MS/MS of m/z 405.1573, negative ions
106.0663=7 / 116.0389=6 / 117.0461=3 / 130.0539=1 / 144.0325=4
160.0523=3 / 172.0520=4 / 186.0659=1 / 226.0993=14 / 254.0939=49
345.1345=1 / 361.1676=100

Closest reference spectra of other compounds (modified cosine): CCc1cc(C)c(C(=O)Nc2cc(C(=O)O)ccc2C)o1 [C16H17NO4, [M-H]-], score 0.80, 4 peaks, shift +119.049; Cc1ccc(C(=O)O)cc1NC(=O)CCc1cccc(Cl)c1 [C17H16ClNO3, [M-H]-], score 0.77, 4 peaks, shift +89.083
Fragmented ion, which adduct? [M-H]-
Which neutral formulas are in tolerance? C22H22N4O4 (+1.2 ppm), C12H29ClFN6O4P (-3.6 ppm), C17H22F4N4O3 (+4.4 ppm); 144 CHNOPSFCl formulas within 10 ppm
Suggest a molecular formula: C22H22N4O4
Which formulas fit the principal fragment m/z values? 361.1676 C21H21N4O2-, 254.0939 C14H12N3O2-, 226.0993 C13H12N3O-, 116.0389 C7H4N2-, 106.0663 C7H8N-
What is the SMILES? CN(C(=O)C1CCN(C(=O)c2ccc3[nH]nc(C(=O)O)c3c2)CC1)c1ccccc1
Which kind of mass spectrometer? Bruker timsTOF Pro 2
Which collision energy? 40 eV
Collision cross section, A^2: 196.5
